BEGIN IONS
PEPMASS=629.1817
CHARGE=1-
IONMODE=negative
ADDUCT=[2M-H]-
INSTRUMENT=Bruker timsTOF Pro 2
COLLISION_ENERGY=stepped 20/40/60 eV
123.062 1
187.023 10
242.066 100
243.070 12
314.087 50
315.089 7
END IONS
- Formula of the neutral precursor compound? C14H18FNO4S
- What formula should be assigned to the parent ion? C28H35F2N2O8S2-
- Structure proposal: Cc1cc(F)cc(C)c1S(=O)(=O)N(CCC(=O)O)C1CC1
- What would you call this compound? 3-(N-cyclopropyl-4-fluoro-2,6-dimethylbenzenesulfonamido)propanoic acid
